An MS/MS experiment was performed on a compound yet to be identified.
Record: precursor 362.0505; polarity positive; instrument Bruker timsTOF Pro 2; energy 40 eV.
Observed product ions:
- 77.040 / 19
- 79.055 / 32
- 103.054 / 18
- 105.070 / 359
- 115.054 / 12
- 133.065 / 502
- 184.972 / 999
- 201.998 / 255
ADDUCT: [M+H]+
FORMULA: C16H16BrN3O2
GROUPS: amide, benzene ring, pyrimidine, aryl bromide
SMILES: CC(NC(=O)C1COc2ccccc2C1)c1ncc(Br)cn1
